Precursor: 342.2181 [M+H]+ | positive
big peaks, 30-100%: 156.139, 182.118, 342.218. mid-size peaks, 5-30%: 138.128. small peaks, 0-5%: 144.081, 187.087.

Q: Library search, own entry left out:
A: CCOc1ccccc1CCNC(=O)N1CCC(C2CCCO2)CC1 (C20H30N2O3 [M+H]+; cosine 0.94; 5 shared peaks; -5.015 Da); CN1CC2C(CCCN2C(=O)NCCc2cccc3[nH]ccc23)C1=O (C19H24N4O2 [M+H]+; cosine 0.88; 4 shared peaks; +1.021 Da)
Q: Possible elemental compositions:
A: C20H27N3O2 (+1.5 ppm), C17H31ClF3N (+3.3 ppm), C14H29F2N3O4 (-5.2 ppm), C14H32ClN3O4 (+7.9 ppm); 29 CHNOPSFCl formulas within 10 ppm
Q: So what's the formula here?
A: C20H27N3O2
Q: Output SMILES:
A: O=C(NCCc1cccc2[nH]ccc12)N1CCC(C2CCCO2)CC1
Q: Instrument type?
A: Bruker timsTOF Pro 2
Q: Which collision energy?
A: 20 eV
Q: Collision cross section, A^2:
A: 181.0
